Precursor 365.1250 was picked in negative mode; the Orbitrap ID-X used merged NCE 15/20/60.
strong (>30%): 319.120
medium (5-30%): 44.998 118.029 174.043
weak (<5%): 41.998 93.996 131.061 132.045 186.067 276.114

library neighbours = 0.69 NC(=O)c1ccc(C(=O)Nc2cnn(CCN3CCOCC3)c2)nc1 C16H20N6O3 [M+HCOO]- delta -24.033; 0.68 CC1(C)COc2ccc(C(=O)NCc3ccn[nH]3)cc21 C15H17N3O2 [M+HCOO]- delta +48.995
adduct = [M+HCOO]-
neutral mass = 320.1273
formula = C18H16N4O2
fragments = 319.120 C18H15N4O2-; 174.043 C9H6N2O2-; 118.029 C7H4NO-; 41.998 CNO-
diagnostic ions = 41.998 = cyanate
groups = amide; benzene ring; imidazole
smiles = Cn1c(CNC(=O)Cc2noc3ccccc23)nc2ccccc21
